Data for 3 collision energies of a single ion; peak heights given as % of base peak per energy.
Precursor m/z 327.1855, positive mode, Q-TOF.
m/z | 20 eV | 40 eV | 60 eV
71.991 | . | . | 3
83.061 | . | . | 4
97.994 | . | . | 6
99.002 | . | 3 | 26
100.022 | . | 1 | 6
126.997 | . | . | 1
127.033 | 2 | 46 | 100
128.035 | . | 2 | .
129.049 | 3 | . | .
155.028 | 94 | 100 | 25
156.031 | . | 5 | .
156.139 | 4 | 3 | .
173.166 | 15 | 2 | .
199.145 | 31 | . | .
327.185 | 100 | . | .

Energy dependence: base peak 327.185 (C15H27N4O2S+) at low CE -> 127.033 (C5H7N2S+) at high CE.
{"adduct": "[M+H]+", "formula": "C15H26N4O2S", "smiles": "CCNc1ncc(C(=O)NCC2CN(CC(C)C)CCO2)s1", "name": "2-(ethylamino)-N-{[4-(2-methylpropyl)morpholin-2-yl]methyl}-1,3-thiazole-5-carboxamide"}
